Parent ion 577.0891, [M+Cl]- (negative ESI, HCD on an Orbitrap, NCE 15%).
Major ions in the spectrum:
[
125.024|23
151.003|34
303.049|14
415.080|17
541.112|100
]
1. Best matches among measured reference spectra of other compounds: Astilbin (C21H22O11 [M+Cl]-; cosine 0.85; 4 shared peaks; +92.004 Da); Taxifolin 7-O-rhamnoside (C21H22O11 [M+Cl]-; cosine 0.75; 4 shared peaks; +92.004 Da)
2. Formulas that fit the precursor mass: C30H22O10 (-2.9 ppm), C26H27ClN4O3S2 (-3.0 ppm), C15H26ClF3N6O8S (+4.3 ppm), C20H27N6O6PS2 (+4.8 ppm); 355 CHNOPSFCl formulas within 5 ppm
3. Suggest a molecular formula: C30H22O10
4. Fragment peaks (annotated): 541.112 C30H21O10-; 151.003 C7H3O4-; 125.024 C6H5O3-
5. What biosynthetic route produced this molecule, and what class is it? Shikimates and Phenylpropanoids; Flavonoids
6. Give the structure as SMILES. O=C1CC(c2ccc(O)cc2)Oc2c1c(O)cc(O)c2C1C(=O)c2c(O)cc(O)cc2OC1c1ccc(O)cc1
